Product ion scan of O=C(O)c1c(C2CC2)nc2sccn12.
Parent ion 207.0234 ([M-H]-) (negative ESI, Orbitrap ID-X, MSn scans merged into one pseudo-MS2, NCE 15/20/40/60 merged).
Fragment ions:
TALL, > 30 %: 163.0332 [C8H7N2S-], 148.0099 [C7H4N2S-], 121.9943 [C5H2N2S-], 57.9755
MEDIUM, 5–30 %: 207.0227 [C9H7N2O2S-], 131.0614, 70.9834
SHORT, ≤ 5 %: 81.9756
